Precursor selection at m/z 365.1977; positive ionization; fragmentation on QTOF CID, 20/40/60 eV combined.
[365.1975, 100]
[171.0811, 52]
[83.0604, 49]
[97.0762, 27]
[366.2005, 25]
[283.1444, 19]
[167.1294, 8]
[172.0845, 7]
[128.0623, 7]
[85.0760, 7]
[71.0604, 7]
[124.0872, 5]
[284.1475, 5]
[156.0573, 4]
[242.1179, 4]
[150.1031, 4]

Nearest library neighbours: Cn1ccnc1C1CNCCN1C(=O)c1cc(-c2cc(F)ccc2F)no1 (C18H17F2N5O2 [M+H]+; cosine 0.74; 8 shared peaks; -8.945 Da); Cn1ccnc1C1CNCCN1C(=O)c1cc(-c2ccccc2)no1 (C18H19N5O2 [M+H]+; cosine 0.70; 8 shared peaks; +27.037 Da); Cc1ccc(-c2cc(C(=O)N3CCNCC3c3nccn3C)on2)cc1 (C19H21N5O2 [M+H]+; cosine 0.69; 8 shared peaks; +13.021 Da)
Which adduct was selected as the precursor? [M+H]+
Assigned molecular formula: C21H24N4O2
What's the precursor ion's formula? C21H25N4O2+
Give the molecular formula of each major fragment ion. 283.1444 C17H19N2O2+, 171.0811 C12H11O+, 167.1294 C8H15N4+, 128.0623 C10H8+, 97.0762 C5H9N2+, 85.0760 C4H9N2+, 83.0604 C4H7N2+, 71.0604 C3H7N2+
SMILES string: COc1ccc2cccc(CC(=O)N3CCNCC3c3nccn3C)c2c1
